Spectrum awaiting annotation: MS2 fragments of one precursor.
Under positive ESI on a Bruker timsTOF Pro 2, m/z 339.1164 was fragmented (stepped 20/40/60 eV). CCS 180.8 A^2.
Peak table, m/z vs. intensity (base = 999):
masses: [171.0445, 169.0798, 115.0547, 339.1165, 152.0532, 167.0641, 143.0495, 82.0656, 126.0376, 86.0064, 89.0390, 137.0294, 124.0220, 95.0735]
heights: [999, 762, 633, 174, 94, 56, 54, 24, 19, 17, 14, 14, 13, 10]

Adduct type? [M+H]+
What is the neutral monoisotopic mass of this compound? 338.1089
What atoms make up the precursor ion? C19H19N2O2S+
Q: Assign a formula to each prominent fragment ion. 171.0445 C11H7O2+; 169.0798 C8H13N2S+; 167.0641 C8H11N2S+; 152.0532 C8H10NS+; 143.0495 C10H7O+; 115.0547 C9H7+
What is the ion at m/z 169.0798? C8H13N2S+
For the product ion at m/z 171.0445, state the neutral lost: C8H12N2S
So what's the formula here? C19H18N2O2S
Equivalents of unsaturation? 12
Substructures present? amide; phenol; benzene ring; piperidine; thiazole
In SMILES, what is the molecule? O=C(c1cc2ccccc2cc1O)N1CCC(c2nccs2)CC1
